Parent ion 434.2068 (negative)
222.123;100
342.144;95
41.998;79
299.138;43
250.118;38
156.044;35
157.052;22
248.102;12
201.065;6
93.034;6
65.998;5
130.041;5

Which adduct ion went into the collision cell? [M-H]-
How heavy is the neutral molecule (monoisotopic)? 435.2158
Which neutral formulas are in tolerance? C18H26FN9O3 (-0.4 ppm), C16H35ClFN3O7 (-1.6 ppm), C25H29N3O4 (-4.0 ppm), C16H31FN7O4P (-4.2 ppm); 54 CHNOPSFCl formulas within 5 ppm
Best-fit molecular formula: C25H29N3O4
Which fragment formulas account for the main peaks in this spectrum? 342.144 C18H20N3O4-, 222.123 C11H16N3O2-, 41.998 CNO-
Is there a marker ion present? 41.998 = cyanate
Name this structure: 4-(4-(benzyloxy)phenyl)-6-(3-isopropoxypropyl)-3,4,6,7-tetrahydro-1H-pyrrolo(3,4-d)pyrimidine-2,5-dione
Tentative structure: C(C)(C)OCCCN1CC2=C(C1=O)C(c1ccc(OCc3ccccc3)cc1)NC(=O)N2
Which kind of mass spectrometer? Orbitrap ID-X
CE: NCE 60
